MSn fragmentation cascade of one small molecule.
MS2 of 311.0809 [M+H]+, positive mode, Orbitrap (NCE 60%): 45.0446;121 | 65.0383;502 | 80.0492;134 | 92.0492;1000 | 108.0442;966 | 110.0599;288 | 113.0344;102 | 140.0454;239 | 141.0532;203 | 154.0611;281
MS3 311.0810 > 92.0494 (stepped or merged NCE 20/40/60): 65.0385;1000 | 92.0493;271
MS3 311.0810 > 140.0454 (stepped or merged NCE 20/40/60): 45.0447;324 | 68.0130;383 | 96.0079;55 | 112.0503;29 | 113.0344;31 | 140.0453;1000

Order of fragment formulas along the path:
C12H15N4O4S+ -(C6H9N3O4S)-> C6H6N+
C12H15N4O4S+ -(C7H9NO2S)-> C5H6N3O2+
formula: C12H14N4O4S
class: Benzenoids > Benzene and substituted derivatives > Benzenesulfonamides
smiles: COc1ncnc(NS(=O)(=O)c2ccc(N)cc2)c1OC
name: Sulfadoxine
